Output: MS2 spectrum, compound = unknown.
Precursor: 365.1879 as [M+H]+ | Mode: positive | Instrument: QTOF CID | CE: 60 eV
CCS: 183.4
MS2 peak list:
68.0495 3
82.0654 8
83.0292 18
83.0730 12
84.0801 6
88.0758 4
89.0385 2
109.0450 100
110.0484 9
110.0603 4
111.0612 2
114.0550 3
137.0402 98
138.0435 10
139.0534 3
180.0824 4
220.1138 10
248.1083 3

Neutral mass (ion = [M+H]+): 365.1879 - 1.0073 = 364.1806 Da.
Accurate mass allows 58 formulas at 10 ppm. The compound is C19H25FN2O4 (+2.2 ppm, 8 rings plus double bonds).
Diagnostic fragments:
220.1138 C13H15FNO+, loss of C6H11NO3
137.0402 C8H6FO+, loss of C11H20N2O3
109.0450 C7H6F+, loss of C12H20N2O4; fluorobenzyl
88.0758 C4H10NO+, loss of C15H16FNO3
83.0730 C5H9N+, loss of C14H17FNO4
83.0292 C5H4F+, loss of C14H22N2O4
82.0654 C5H8N+, loss of C14H18FNO4
Fragment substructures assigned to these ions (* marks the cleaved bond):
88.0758 *N1CCOCC1
83.0730 *C1CCN(*)CC1
82.0654 *C1CCN(*)CC1
Compound: O=C(C1CCN(Cc2cc(F)cc3c2OCOC3)CC1)N1CCOCC1; Formula: C19H25FN2O4
